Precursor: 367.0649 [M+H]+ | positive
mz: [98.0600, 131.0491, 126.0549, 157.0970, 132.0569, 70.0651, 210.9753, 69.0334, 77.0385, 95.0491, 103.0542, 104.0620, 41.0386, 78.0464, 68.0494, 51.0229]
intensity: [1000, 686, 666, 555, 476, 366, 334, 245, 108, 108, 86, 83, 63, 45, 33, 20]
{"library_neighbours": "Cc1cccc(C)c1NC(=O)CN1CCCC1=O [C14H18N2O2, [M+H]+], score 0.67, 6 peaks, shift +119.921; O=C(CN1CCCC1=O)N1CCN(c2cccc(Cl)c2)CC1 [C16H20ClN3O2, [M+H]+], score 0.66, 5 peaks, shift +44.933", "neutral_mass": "366.0579", "formula": "C16H19BrN2O3", "fragments": "131.0491 C9H7O+; 126.0549 C6H8NO2+; 98.0600 C5H8NO+", "rdbe": "8", "smiles": "CN(C(=O)CN1CCCC1=O)C1CCOc2ccc(Br)cc21", "instrument": "Orbitrap ID-X, MSn scans merged into one pseudo-MS2", "collision_energy": "stepped or merged NCE 15/20/40/60"}
